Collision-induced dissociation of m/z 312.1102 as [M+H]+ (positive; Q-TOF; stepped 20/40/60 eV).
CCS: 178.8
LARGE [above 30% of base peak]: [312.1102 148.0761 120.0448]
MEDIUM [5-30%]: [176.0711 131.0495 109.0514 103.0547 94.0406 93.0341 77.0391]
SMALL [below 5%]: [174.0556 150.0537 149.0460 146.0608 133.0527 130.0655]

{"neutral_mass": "311.1018", "fragments": "176.0711 C10H10NO2+; 148.0761 C9H10NO+; 120.0448 C7H6NO+", "formula": "C15H13N5O3", "rdbe": "12", "smiles": "o1nc(-c2ncc[nH]2)nc1CN1C(=O)C(C)Oc2ccccc21"}
